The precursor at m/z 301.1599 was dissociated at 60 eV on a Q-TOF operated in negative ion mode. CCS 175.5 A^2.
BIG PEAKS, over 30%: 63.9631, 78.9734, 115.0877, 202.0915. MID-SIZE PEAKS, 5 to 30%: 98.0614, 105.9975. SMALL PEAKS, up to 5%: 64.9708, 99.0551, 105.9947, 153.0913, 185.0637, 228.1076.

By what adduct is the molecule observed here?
[M-H]-
Molecular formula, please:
C14H26N2O3S
Deduced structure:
CC(NS(=O)(=O)CC12CCC(CC1)CC2)C(=O)NCC
